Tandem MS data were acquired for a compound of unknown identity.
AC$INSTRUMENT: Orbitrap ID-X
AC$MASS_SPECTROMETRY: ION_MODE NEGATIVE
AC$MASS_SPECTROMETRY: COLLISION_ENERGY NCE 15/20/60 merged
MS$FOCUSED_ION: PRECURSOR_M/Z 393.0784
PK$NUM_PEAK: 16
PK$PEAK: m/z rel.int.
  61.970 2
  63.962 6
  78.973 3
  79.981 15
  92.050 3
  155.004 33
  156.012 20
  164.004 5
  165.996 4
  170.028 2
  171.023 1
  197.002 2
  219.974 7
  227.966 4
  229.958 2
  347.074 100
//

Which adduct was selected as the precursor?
[M+HCOO]-
Composition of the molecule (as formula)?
C13H20N2O5S2
Structure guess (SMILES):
COC1CC(NS(=O)(=O)c2cccc(S(N)(=O)=O)c2)C1(C)C
